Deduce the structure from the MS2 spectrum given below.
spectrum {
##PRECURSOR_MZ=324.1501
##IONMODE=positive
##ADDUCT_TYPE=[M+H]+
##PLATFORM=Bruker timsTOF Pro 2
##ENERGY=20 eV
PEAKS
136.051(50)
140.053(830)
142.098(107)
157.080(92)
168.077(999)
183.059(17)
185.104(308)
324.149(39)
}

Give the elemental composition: C14H21N5O2S
Report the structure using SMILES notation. COCCn1ccc(NC(=O)NC(C)(C)c2nc(C)cs2)n1
